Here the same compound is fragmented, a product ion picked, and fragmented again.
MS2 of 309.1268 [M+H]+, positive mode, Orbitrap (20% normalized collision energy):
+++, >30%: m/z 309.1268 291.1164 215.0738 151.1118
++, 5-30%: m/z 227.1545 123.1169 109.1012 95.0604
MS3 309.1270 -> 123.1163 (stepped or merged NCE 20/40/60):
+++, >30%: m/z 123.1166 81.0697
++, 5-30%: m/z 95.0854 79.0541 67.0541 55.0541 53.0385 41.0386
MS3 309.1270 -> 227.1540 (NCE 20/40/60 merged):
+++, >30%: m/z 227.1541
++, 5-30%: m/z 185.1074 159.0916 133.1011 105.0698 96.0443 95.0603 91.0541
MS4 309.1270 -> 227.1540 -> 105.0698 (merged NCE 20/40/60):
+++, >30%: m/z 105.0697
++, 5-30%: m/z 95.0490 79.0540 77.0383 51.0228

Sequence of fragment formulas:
C15H21N2O3S+ -(C6H6N2O3S)-> C9H15+
{"formula": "C15H20N2O3S", "smiles": "CC1(C)C2CCC1(CS(=O)(=O)Nc1ccccn1)C(=O)C2"}
